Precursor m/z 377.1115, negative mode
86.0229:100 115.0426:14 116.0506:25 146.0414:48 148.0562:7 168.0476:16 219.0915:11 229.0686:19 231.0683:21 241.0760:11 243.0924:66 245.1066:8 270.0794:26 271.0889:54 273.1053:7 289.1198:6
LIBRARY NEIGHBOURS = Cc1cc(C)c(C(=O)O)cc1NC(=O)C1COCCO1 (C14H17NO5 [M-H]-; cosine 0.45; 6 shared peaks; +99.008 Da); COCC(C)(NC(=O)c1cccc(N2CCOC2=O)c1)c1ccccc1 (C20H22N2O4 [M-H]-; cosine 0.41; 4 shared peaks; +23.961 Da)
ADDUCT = [M-H]-
NEUTRAL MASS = 378.1191
FORMULA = C19H17F3N2O3
FRAGMENTS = 245.1066 C17H13N2-, 231.0683 C16H9NO-, 219.0915 C15H11N2-, 148.0562 C9H7FN-, 146.0414 C9H5FN-, 116.0506 C8H6N-, 115.0426 C8H5N-
SMILES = c1cc(C(=O)Nc2ccccc2CCC(F)(F)F)cc(N2CCOC2=O)c1
NAME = 3-(2-oxo-1,3-oxazolidin-3-yl)-N-[2-(3,3,3-trifluoropropyl)phenyl]benzamide
INSTRUMENT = Bruker timsTOF Pro 2
COLLISION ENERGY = 60 eV
CCS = 205.8
